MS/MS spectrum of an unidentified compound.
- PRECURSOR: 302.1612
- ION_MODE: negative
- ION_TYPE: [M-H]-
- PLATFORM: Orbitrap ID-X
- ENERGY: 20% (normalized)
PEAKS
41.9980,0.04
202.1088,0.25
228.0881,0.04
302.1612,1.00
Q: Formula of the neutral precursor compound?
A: C15H21N5O2
Q: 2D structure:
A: CC(C)(C)OC(=O)N1CCN(c2ncnc3cc[nH]c23)CC1
